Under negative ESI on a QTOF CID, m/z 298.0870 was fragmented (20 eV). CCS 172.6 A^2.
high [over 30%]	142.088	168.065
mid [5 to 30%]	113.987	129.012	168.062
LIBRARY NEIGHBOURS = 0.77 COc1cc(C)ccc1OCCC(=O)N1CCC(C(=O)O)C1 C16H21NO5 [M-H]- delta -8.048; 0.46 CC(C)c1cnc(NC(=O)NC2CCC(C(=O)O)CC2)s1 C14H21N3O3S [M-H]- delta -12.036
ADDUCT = [M-H]-
FORMULA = C12H17N3O4S
FRAGMENTS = 168.065 C8H10NO3-; 168.062 C7H10N3S-; 142.088 C7H12NO2-
SMILES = COc1cnc(NC(=O)NC2CCC(C(=O)O)CC2)s1
